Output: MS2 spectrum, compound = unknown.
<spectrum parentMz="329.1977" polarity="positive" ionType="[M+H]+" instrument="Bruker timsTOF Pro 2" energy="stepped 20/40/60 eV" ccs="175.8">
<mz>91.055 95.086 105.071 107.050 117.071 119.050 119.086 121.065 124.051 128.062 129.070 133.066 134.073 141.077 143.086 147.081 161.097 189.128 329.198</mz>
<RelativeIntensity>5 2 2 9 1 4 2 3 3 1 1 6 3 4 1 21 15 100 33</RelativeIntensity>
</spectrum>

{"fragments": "189.128 C13H17O+; 161.097 C11H13O+; 147.081 C10H11O+", "formula": "C18H24N4O2", "rdbe": "9", "smiles": "CCC(NC(=O)CCn1cncn1)c1ccc2c(c1)CC(C)(C)O2"}
